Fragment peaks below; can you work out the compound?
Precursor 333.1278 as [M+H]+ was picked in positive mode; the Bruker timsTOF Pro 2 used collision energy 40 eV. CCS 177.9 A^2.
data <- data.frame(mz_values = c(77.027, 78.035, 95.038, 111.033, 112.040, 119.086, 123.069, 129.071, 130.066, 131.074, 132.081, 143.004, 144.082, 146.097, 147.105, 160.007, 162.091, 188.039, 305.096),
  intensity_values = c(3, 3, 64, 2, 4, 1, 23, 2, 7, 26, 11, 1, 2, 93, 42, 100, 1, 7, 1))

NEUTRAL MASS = 332.1195
PRECURSOR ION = C17H21N2O3S+
FORMULA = C17H20N2O3S
GROUPS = aniline nitrogen, sulfonamide, benzene ring, pyridine
SMILES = C1CCN(S(=O)(=O)c2ccc(OCC)nc2)c2cc(C)ccc21
